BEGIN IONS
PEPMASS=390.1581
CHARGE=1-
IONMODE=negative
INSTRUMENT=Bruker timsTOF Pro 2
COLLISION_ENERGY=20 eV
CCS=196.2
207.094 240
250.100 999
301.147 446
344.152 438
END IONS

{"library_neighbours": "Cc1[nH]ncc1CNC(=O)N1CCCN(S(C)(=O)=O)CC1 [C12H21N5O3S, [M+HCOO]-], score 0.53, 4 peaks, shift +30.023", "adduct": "[M+HCOO]-", "candidate_formulas": "C10H28N5O4PS (-0.2 ppm), C17H20FN5O2 (-0.6 ppm), C9H24FN7O4S (+1.3 ppm); 46 CHNOPSFCl formulas within 10 ppm", "formula": "C17H20FN5O2", "fragments": "344.152 C17H19FN5O2-, 250.100 C12H13FN3O2-, 207.094 C11H12FN2O-", "smiles": "[nH]1ncc(CNC(=O)N2CCN(C(=O)c3cccc(F)c3)CC2)c1C"}
